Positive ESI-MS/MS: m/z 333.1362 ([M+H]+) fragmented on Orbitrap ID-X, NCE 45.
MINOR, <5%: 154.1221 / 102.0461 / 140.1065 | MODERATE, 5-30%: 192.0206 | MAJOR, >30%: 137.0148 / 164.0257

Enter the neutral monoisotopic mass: 332.1292
Formula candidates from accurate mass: C9H17FN10OS (-0.7 ppm), C18H21ClN2O2 (-0.7 ppm), C16H17FN4O3 (+1.4 ppm), C11H21ClN8S (-2.8 ppm), C13H24ClF3N2S (-3.5 ppm); 29 CHNOPSFCl formulas within 5 ppm
Chemical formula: C18H21ClN2O2
SMILES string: c1cc(Cl)ccc1-c1nc(CN2CCOC3CCCCC32)co1
